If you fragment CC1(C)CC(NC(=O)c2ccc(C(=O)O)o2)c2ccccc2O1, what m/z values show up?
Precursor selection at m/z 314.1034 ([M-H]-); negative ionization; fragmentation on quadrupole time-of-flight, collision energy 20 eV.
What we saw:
Big peaks (above 30% of base peak): 270.114 [C16H16NO3-]
Mid-size peaks (5-30%): 109.017 [C5H3NO2-],110.026 [C5H4NO2-],214.052 [C12H8NO3-]
Small peaks (below 5%): 174.091,186.056 [C11H8NO2-],228.102 [C14H14NO2-],242.119 [C15H16NO2-]
Collision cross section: 184.9
